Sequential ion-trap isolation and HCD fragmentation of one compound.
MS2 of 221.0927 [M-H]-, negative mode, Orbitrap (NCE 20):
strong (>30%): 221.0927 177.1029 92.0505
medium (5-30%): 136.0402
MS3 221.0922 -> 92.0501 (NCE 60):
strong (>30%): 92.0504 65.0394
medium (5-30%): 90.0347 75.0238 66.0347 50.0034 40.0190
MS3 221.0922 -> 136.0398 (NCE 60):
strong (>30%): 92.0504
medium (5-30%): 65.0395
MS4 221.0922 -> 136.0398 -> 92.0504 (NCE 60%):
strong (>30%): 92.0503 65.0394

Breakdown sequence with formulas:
C11H13N2O3- -(C5H7NO3)-> C6H6N-
C11H13N2O3- -(C4H7NO)-> C7H6NO2- -(CO2)-> C6H6N-
What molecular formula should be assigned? C11H14N2O3. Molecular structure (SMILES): CC(C)NC(=O)Nc1ccc(C(=O)O)cc1.
